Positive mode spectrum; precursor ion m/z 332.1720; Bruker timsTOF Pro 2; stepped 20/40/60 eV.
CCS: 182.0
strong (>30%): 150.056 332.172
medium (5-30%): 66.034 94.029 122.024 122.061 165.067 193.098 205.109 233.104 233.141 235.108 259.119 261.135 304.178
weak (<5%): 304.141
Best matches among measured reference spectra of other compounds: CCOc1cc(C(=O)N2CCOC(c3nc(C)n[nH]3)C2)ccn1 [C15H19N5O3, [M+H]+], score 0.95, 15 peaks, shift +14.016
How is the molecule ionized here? [M+H]+
Q: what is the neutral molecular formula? C16H21N5O3
Which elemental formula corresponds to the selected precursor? C16H22N5O3+
Canonical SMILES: O1CCN(C(=O)c2ccnc(OCC)c2)CC1c1nc(CC)n[nH]1
Name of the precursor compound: 4-(2-ethoxypyridine-4-carbonyl)-2-(3-ethyl-1H-1,2,4-triazol-5-yl)morpholine
